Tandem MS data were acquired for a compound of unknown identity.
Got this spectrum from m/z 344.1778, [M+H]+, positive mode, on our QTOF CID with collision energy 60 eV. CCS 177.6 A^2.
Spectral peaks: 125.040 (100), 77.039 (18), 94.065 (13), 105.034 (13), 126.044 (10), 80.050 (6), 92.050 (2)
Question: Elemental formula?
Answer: C19H22FN3O2
Question: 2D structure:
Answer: CCOc1ccc(CNC2CC(=O)N(C)C2c2cccnc2)cc1F
